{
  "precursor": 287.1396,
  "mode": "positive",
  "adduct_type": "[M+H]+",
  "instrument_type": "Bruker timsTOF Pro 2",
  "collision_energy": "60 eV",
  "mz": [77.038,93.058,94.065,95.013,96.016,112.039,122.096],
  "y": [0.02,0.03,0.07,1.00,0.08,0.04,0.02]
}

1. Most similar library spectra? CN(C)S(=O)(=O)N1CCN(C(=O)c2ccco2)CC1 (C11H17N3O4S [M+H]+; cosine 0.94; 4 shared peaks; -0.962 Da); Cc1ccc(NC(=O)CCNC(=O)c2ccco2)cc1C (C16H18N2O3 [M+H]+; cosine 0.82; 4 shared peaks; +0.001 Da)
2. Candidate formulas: C8H20ClFN6O2 (+1.0 ppm), C16H18N2O3 (+2.0 ppm), C13H22N2O3S (-9.8 ppm); 31 CHNOPSFCl formulas within 10 ppm
3. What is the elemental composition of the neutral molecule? C16H18N2O3
4. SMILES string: CCc1cccc(NC(=O)CCNC(=O)c2ccco2)c1
5. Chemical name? N-(3-ethylphenyl)-3-[(furan-2-yl)formamido]propanamide
